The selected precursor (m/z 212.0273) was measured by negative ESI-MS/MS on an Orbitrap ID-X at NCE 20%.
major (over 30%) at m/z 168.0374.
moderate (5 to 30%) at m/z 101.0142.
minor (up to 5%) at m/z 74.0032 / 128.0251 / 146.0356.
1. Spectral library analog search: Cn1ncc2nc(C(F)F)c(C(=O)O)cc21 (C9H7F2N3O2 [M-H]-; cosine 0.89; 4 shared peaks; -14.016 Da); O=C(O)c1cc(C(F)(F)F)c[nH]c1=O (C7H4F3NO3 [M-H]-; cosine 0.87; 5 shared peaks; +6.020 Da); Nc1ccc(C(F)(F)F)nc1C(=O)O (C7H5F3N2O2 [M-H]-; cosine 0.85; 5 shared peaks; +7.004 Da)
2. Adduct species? [M-H]-
3. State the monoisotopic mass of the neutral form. 213.0350
4. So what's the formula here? C8H5F2N3O2
5. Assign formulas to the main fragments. 168.0374 C7H4F2N3-, 128.0251 C7H2N3-, 101.0142 C6HN2-
6. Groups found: carboxylic acid, pyrazole, pyrimidine
7. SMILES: O=C(O)c1cc2nc(C(F)F)ccn2n1
8. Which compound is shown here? 5-(DIFLUOROMETHYL)PYRAZOLO[1,5-A]PYRIMIDINE-2-CARBOXYLIC ACID
